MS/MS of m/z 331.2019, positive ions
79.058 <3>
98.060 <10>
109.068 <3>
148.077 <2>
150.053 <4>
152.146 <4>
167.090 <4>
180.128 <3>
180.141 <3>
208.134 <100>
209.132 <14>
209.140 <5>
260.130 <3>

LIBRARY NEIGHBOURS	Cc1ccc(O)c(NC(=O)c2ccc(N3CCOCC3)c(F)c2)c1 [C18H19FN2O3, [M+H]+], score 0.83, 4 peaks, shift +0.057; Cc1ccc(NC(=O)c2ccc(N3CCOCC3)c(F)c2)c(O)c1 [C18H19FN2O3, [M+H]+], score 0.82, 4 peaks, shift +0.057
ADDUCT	[M+H]+
NEUTRAL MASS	330.1943
CANDIDATE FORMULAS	C19H26N2O3 (+0.9 ppm), C14H27ClN6O (+3.4 ppm), C18H31ClO3 (-4.7 ppm); 25 CHNOPSFCl formulas within 10 ppm
FORMULA	C19H26N2O3
GROUPS	amide; phenol; benzene ring; pyrrolidine
NAME	N-(2-hydroxy-5-methylphenyl)-2-(pyrrolidine-1-carbonyl)cyclohexane-1-carboxamide
SMILES	Cc1ccc(O)c(NC(=O)C2CCCCC2C(=O)N2CCCC2)c1
INSTRUMENT	Bruker timsTOF Pro 2
COLLISION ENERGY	20/40/60 eV combined
CCS	183.4
